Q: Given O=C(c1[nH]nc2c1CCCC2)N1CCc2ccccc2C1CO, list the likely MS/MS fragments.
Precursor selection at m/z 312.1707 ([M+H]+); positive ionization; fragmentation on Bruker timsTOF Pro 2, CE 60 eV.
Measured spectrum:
# strong (>30%)
149.072
# medium (5-30%)
77.040	91.055	94.066	117.071	121.040	128.063	129.070
Collision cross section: 175.0
